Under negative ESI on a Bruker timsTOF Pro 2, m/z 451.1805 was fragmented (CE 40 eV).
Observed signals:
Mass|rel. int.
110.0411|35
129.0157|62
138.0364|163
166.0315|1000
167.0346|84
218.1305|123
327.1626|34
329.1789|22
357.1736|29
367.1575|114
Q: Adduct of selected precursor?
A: [M+HCOO]-
Q: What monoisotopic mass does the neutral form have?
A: 406.1816
Q: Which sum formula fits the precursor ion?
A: C21H25F2N4O5-
Q: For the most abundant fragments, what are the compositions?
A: 367.1575 C20H20FN4O2-, 327.1626 C18H20FN4O-, 166.0315 C8H5FNO2-, 138.0364 C7H5FNO-, 129.0157 C6H3F2O-
Q: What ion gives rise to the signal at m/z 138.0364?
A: C7H5FNO-
Q: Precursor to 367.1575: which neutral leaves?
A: CH5FO3
Q: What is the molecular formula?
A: C20H24F2N4O3
Q: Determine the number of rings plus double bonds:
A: 10
Q: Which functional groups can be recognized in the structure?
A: amide, benzene ring, pyrazole, aryl fluoride
Q: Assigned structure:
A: CC(C)NC(=O)c1cnn2c1CC(CNC(=O)COc1ccc(F)cc1F)CC2
